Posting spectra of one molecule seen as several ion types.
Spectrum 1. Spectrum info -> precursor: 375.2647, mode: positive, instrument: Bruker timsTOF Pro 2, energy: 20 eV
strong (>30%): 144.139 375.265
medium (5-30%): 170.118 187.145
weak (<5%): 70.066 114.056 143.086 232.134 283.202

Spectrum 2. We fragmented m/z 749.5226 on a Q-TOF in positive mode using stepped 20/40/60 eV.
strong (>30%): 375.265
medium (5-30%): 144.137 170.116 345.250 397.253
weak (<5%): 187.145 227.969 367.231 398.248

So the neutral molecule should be 374.2574 from 375.2647 as [M+H]+, 374.2577 from 749.5226 as [2M+H]+.
- Write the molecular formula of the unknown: C22H34N2O3
- Annotate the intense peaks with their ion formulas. from the [M+H]+ precursor, 283.202 C15H27N2O3+; 187.145 C9H19N2O2+; 170.118 C9H16NO2+; 144.139 C8H18NO+; 70.066 C4H8N+
- Identify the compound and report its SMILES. Cc1ccccc1C1(CNC(=O)N2CCC(OCC(C)C)C2)CCOCC1
- Name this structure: N-{[4-(2-methylphenyl)oxan-4-yl]methyl}-3-(2-methylpropoxy)pyrrolidine-1-carboxamide
